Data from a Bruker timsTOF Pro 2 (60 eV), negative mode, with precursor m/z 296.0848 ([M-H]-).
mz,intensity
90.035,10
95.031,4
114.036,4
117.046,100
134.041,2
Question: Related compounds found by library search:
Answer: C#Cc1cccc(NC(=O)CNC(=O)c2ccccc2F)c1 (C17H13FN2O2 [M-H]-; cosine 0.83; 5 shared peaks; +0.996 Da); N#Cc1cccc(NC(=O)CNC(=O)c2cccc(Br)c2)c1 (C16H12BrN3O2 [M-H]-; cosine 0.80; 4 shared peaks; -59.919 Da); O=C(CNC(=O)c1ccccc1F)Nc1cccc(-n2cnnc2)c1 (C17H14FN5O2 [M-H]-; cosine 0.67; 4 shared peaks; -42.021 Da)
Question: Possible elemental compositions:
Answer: C16H12FN3O2 (+2.4 ppm), C8H16F5N3OS (-4.5 ppm), C9H9F2N9O (+7.6 ppm); 36 CHNOPSFCl formulas within 10 ppm
Question: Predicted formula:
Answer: C16H12FN3O2
Question: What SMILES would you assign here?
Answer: N#Cc1cccc(NC(=O)CNC(=O)c2ccc(F)cc2)c1
